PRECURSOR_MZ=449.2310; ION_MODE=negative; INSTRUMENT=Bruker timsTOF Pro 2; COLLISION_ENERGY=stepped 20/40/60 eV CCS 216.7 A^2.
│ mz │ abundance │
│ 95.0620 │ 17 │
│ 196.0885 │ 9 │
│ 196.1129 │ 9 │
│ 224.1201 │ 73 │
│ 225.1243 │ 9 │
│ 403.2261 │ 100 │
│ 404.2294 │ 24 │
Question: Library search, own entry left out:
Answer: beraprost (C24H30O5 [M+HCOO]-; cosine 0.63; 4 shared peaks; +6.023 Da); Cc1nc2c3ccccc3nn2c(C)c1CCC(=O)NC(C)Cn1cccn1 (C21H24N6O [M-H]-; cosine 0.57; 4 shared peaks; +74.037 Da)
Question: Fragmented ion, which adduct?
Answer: [M+HCOO]-
Question: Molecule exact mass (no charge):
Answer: 404.2325
Question: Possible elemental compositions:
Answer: C23H28N6O (+0.8 ppm), C22H38ClFOS (+3.0 ppm), C15H29FN8O4 (+8.0 ppm); 63 CHNOPSFCl formulas within 10 ppm
Question: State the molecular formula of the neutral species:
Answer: C23H28N6O
Question: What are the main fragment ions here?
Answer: 403.2261 C23H27N6O-; 224.1201 C14H14N3-; 196.0885 C12H10N3-; 95.0620 C5H7N2-
Question: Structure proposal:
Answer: Cc1cc(C)n(CCCNC(=O)CCc2c(C)nc3c4ccccc4nn3c2C)n1
Question: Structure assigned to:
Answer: N-[3-(3,5-dimethyl-1H-pyrazol-1-yl)propyl]-3-{2,4-dimethylpyrimido[1,2-b]indazol-3-yl}propanamide
